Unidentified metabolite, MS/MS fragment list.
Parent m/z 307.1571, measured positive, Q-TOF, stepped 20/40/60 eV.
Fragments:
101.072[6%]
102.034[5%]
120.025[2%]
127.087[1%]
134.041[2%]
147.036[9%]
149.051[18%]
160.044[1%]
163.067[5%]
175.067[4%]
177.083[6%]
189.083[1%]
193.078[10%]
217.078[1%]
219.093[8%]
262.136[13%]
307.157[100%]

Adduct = [M+H]+
Formula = C15H19FN4O2
Rdbe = 8
Groups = amide, tertiary amine, aniline nitrogen, nitrile, benzene ring, morpholine, aryl fluoride
Smiles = c1(N2CCOC(CN(C)CC(N)=O)C2)ccc(C#N)cc1F
